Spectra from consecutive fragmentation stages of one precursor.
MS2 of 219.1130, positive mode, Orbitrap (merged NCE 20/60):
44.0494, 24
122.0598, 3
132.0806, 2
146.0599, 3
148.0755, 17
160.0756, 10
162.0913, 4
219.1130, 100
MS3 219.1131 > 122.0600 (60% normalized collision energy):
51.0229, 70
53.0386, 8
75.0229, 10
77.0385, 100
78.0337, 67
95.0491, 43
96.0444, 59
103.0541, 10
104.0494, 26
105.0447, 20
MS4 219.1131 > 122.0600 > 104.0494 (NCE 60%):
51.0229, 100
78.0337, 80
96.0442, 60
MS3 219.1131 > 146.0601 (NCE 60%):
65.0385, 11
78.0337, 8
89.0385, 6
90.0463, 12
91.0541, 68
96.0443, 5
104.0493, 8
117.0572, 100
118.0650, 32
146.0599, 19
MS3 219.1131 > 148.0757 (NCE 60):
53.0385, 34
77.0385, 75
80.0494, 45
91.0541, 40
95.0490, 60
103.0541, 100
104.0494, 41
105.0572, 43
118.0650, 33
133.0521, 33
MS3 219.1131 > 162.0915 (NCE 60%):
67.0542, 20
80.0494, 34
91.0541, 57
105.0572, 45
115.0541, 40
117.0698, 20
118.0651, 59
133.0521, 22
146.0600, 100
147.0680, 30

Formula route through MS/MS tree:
C12H15N2O2+ -(C5H7NO)-> C7H8NO+ -(H2O)-> C7H6N+
C12H15N2O2+ -(C3H7NO)-> C9H8NO+
C12H15N2O2+ -(C3H5NO)-> C9H10NO+
C12H15N2O2+ -(C2H3NO)-> C10H12NO+
{"adduct": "[M+H]+", "formula": "C12H14N2O2", "class": "Alkaloids and derivatives / Lupin alkaloids", "smiles": "O=CN1CC2CC(C1)c1cccc(=O)n1C2", "name": "N-Formylcytisine"}
